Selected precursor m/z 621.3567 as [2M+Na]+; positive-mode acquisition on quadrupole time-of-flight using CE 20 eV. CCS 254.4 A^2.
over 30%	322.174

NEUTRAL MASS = 299.1845
FORMULA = C14H25N3O4
PRECURSOR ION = C28H50N6NaO8+
FRAGMENTS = 322.174 C14H25N3NaO4+
